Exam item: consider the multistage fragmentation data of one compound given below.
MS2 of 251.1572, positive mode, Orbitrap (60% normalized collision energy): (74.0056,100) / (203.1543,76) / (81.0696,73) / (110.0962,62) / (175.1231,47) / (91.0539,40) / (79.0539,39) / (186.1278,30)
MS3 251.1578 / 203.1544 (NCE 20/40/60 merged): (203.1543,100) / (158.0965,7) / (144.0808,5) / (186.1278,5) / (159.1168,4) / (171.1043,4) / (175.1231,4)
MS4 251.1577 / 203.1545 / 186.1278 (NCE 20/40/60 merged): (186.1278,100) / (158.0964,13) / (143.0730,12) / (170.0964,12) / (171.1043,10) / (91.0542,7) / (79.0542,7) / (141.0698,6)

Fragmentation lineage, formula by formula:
C14H23N2S+, minus CH4S gives C13H19N2+, minus H3N gives C13H16N+
{"adduct": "[M+H]+", "formula": "C14H22N2S", "smiles": "C12(CCCCC1)N=C(SC)NC1=C2CCCC1"}
